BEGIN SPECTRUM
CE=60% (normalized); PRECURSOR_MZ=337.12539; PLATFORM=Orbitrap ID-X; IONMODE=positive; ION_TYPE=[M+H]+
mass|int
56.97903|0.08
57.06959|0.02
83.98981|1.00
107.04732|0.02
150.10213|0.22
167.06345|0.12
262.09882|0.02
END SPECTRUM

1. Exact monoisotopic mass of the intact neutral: 336.1191
2. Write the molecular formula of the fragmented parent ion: C14H21N6S2+
3. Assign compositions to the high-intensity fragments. 56.97903 C2HS+
4. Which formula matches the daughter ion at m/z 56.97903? C2HS+
5. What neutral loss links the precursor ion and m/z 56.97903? C12H20N6S
6. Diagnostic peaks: 57.06959 = butyl cation
7. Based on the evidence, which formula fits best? C14H20N6S2
8. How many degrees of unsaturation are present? 8
9. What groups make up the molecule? thioether, pyrazole
10. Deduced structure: CC(C)Cc1cc(-c2nn3c(CSC(C)C)nnc3s2)n[nH]1
